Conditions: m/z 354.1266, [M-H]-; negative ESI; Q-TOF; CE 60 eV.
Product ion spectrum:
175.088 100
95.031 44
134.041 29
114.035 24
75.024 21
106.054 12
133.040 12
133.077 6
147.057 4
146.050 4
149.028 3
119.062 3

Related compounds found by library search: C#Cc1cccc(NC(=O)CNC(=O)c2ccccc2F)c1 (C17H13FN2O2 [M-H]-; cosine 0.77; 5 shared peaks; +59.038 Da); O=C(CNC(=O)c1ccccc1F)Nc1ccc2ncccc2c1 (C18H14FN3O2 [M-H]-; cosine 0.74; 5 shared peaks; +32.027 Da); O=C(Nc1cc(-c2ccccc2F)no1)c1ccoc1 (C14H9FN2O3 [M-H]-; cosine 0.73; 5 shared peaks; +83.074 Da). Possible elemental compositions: C20H22NO3P (+0.4 ppm), C14H21F4N3OS (-0.8 ppm), C19H18FN3O3 (+1.8 ppm), C14H21N5O4S (+6.9 ppm); 74 CHNOPSFCl formulas within 10 ppm. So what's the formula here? C19H18FN3O3. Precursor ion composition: C19H17FN3O3-. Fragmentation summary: 175.088 C10H11N2O-, 134.041 C8H5FN-, 95.031 C6H4F-. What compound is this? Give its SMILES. O=C(CNC(=O)c1cccc(F)c1)Nc1ccc(N2CCCC2=O)cc1.
